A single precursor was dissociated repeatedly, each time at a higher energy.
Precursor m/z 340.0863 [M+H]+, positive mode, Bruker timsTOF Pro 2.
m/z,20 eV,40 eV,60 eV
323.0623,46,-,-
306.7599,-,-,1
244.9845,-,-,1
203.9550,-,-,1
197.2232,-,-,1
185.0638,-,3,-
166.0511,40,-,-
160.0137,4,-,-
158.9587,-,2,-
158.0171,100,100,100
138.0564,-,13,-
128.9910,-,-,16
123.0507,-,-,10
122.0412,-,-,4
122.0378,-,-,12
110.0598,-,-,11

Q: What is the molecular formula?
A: C15H15ClFN3O3
Q: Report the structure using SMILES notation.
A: NC(=O)C1(NC(=O)C2CC(=O)N(c3ccc(Cl)c(F)c3)C2)CC1
Q: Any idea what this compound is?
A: N-(1-carbamoylcyclopropyl)-1-(4-chloro-3-fluorophenyl)-5-oxopyrrolidine-3-carboxamide
